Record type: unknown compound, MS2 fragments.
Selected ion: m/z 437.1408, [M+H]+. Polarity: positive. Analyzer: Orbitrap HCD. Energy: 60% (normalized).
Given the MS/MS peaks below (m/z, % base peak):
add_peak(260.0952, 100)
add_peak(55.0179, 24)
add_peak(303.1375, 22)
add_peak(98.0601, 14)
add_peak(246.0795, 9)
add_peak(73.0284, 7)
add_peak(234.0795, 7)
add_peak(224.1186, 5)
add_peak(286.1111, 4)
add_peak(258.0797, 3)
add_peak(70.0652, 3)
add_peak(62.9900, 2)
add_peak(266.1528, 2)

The [M+H]+ assignment implies a neutral mass of 437.1408 - 1.0073 = 436.1335 Da.
At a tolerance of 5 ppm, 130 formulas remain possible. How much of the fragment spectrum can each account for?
C20H25ClN4O3S -0.2 ppm, 100%
C19H25N4O4PS +0.3 ppm, 100%
C12H25N10O2PS2 -1.3 ppm, 100%
C18H21FN6O4S +1.4 ppm, 100%
Tied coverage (C20H25ClN4O3S / C19H25N4O4PS). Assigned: C20H25ClN4O3S | -0.2 ppm | RDBE 10
Going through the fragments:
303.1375 C16H20ClN4+, loss of C4H6O3S
260.0952 C14H15ClN3+, loss of C6H11NO3S
246.0795 C13H13ClN3+, loss of C7H13NO3S
234.0795 C12H13ClN3+, loss of C8H13NO3S
224.1186 C14H14N3+, loss of C6H12ClNO3S
98.0601 C5H8NO+, loss of C15H18ClN3O2S
55.0179 C3H3O+, loss of C17H23ClN4O2S
Each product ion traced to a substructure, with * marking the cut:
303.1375 *N1CCN(c2cc(-c3ncc(C)cc3C)c(Cl)cn2)CC1
234.0795 *N(*)c1cc(-c2ncc(C)cc2C)c(Cl)cn1
55.0179 *CCC(*)=O
Chemical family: Piperazines
Record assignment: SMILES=Cc1cnc(-c2cc(N3CCN(C(=O)CCS(C)(=O)=O)CC3)ncc2Cl)c(C)c1; formula=C20H25ClN4O3S
